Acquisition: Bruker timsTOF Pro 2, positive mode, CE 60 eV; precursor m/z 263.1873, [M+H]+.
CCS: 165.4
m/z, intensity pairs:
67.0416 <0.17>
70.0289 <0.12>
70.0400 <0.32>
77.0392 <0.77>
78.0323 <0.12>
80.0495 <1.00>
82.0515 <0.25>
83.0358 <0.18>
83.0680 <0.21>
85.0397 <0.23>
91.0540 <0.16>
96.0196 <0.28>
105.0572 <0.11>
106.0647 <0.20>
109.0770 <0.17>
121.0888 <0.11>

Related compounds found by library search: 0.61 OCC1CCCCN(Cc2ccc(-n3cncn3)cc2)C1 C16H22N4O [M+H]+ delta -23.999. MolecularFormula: C14H22N4O. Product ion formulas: 106.0647 C7H8N+, 96.0196 C3H2N3O+, 80.0495 C5H6N+, 77.0392 C6H5+, 70.0400 C2H4N3+. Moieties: amide. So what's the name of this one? N-(cyclobutylmethyl)-N-(cyclopropylmethyl)-1-ethyl-1H-1,2,3-triazole-5-carboxamide. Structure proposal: CCn1nncc1C(=O)N(CC1CCC1)CC1CC1.
